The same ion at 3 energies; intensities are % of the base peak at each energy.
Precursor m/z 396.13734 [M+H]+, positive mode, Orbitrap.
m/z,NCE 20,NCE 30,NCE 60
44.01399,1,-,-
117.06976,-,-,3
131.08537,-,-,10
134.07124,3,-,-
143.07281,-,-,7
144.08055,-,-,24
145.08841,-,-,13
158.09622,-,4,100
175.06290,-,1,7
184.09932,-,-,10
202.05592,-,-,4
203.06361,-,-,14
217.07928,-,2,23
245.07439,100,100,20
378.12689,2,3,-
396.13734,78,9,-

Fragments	245.07439 C13H13N2OS+; 217.07928 C12H13N2S+; 203.06361 C11H11N2S+
Formula	C21H21N3O3S
Smiles	Cc1cccc(-n2ccnc2SCC(=O)Nc2ccc3c(c2)OCCO3)c1C
